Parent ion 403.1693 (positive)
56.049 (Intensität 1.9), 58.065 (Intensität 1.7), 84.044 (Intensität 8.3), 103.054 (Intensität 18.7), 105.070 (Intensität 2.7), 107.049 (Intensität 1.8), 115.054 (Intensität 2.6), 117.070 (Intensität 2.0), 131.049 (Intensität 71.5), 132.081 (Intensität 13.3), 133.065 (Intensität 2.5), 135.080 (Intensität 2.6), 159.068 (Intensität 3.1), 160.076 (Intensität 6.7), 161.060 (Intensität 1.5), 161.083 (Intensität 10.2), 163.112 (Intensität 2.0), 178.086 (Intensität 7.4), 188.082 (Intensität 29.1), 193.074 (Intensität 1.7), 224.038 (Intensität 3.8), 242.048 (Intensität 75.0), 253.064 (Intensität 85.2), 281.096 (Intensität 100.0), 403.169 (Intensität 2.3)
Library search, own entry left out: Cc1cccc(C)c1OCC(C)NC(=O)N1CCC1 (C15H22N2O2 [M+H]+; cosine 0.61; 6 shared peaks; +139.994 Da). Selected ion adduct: [M+H]+. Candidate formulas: C18H27FN2O5S (-1.1 ppm), C21H26N2O4S (+1.7 ppm), C18H33ClF2OS2 (-2.3 ppm), C18H30ClF3O2S (+3.3 ppm), C19H23FN6OS (-4.4 ppm); 66 CHNOPSFCl formulas within 5 ppm. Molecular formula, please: C21H26N2O4S. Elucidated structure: CCc1ccc(OCCCNS(=O)(=O)c2ccc(C3CNC(=O)C3)cc2)cc1. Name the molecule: N-[3-(4-ethylphenoxy)propyl]-4-(5-oxopyrrolidin-3-yl)benzenesulfonamide. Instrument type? Orbitrap ID-X. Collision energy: merged NCE 20/30/60.
